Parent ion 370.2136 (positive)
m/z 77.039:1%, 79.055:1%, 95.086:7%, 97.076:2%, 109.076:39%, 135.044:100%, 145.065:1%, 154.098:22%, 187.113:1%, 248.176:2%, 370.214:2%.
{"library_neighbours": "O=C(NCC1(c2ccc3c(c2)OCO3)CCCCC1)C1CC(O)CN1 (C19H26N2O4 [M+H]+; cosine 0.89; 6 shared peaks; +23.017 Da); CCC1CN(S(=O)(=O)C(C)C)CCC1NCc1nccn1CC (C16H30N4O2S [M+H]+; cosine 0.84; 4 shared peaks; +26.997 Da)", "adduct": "[M+H]+", "neutral_mass": "369.2052", "formula": "C21H27N3O3", "groups": "amide, benzene ring, pyrazole", "smiles": "Cc1cc(C)n(CC(=O)NCC2(c3ccc4c(c3)OCO4)CCCCC2)n1", "name": "N-{[1-(1,3-dioxaindan-5-yl)cyclohexyl]methyl}-2-(3,5-dimethyl-1H-pyrazol-1-yl)acetamide", "instrument": "Bruker timsTOF Pro 2", "collision_energy": "40 eV", "ccs": "189.9"}
